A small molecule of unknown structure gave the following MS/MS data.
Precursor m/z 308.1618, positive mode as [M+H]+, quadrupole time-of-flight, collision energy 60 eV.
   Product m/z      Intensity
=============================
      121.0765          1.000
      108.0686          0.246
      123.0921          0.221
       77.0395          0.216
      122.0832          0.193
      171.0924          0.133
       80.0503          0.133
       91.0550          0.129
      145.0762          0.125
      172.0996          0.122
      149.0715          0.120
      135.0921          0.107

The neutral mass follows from [M+H]+ as 308.1618 - 1.0073 = 307.1545 Da.
Formula: C15H21N3O4, +4.3 ppm, RDBE 7 (one of 23 candidates at 10 ppm).
My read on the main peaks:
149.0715 C8H9N2O+, loss of C7H13NO3
123.0921 C7H11N2+, loss of C8H11NO4
121.0765 C7H9N2+, loss of C8H13NO4
108.0686 C6H8N2+, loss of C9H14NO4
80.0503 C5H6N+, loss of C10H16N2O4
Putative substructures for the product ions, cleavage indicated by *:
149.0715 *C(=O)c1cc(C)nnc1CC
123.0921 *c1cc(C)nnc1CC
121.0765 *c1cc(C)nnc1CC
Assigned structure CCc1nnc(C)cc1C(=O)N1CCCC1(COC)C(=O)O; molecular formula C15H21N3O4.
